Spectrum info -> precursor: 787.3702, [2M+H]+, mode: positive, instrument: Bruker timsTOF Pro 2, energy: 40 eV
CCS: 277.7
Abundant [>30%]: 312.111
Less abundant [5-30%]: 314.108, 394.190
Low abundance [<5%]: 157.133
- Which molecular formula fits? C20H28ClN3O3
- What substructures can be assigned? amide, pyridine, piperidine, aryl chloride
- Best-matching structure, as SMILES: CC(=O)N1CCC(CNC(=O)c2cnc(OC3CCCCC3)c(Cl)c2)CC1
